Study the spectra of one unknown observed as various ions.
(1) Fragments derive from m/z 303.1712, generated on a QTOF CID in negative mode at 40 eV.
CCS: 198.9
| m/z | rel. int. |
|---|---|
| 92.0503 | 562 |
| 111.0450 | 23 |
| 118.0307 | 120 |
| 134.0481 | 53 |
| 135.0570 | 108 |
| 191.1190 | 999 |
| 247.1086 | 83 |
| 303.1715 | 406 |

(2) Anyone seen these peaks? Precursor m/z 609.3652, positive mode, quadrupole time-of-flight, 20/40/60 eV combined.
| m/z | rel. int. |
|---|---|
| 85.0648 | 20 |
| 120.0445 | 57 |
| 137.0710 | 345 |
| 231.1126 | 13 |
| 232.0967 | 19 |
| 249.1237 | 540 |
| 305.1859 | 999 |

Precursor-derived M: 304.1785 from 303.1712 as [M-H]-; 304.1790 from 609.3652 as [2M+H]+.
1. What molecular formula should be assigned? C17H24N2O3
2. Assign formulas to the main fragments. from the [M-H]- precursor, 247.1086 C13H15N2O3-; 191.1190 C11H15N2O-; 135.0570 C7H7N2O-; 118.0307 C7H4NO-; 92.0503 C6H6N-
3. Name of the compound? N-[4-(tert-butylcarbamoyl)phenyl]oxane-4-carboxamide
4. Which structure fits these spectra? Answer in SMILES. CC(C)(C)NC(=O)c1ccc(NC(=O)C2CCOCC2)cc1
